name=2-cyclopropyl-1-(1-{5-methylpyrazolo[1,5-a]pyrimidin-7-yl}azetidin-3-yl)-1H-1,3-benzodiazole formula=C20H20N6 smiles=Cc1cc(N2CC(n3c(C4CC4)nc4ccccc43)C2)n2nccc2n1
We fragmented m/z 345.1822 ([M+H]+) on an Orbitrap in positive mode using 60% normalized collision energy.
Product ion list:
abundant: 171.0916 [C11H11N2+] 169.0759 [C11H9N2+] 161.0820 [C8H9N4+] 156.0679 [C10H8N2+]
less abundant: 187.0977 [C10H11N4+] 185.1072 [C12H13N2+] 134.0711 [C7H8N3+] 119.0602 [C7H7N2+]
